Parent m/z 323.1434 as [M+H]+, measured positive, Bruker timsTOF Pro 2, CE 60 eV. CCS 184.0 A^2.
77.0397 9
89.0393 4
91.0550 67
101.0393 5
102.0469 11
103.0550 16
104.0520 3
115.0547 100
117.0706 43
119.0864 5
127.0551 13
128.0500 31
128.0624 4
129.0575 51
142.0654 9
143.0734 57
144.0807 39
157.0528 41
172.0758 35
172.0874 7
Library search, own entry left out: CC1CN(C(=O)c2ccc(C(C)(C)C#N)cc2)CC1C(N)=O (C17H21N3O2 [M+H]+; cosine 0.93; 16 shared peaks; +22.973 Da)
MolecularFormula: C16H22N2O3S
Formula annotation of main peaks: 157.0528 C10H7NO+, 143.0734 C10H9N+, 129.0575 C9H7N+, 117.0706 C9H9+, 115.0547 C9H7+
Best-matching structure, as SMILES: CC(C)(CS(C)(=O)=O)NC(=O)c1ccc(C(C)(C)C#N)cc1
